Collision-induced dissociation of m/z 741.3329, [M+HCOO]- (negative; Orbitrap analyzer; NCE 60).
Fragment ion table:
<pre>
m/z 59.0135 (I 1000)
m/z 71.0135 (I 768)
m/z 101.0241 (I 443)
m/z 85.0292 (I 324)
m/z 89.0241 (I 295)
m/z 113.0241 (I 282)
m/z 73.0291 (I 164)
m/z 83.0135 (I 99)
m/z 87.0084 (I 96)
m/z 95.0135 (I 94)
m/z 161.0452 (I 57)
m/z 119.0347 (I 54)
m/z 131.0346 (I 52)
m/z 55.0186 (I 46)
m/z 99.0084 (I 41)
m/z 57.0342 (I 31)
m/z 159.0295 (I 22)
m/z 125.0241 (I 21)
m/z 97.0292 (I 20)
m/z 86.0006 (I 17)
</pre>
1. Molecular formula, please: C35H52O14
2. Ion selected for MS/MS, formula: C36H53O16-
3. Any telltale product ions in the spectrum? 113.0241 = hexuronic-acid or hexose ring fragment; 59.0135 = acetate or sugar cross-ring ion
4. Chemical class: Lipids and lipid-like molecules > Steroids and steroid derivatives > Steroidal glycosides
5. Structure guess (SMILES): CC12CCC(OC3OC(CO)C(O)C(OC4OC(CO)C(O)C(O)C4O)C3O)CC1=CCC1C2CCC2(C)C(=C3COC(=O)C3)CCC12O
